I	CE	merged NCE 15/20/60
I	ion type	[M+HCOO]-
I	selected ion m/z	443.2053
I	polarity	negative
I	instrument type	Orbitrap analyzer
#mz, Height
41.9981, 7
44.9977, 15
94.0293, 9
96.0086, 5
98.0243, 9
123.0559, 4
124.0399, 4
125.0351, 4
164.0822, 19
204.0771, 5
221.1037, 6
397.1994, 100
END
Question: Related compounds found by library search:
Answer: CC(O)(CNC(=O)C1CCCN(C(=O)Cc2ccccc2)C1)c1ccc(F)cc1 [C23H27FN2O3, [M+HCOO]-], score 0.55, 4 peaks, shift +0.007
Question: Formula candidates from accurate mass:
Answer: C20H26N6O3 (+1.2 ppm), C15H29F3N6OS (-1.2 ppm), C17H33ClF2N4S (-2.9 ppm); 40 CHNOPSFCl formulas within 5 ppm
Question: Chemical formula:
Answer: C20H26N6O3
Question: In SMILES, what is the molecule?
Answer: CN1C(=O)CC(C(=O)NCc2cccnc2N2CCOCC2)C1c1nccn1C
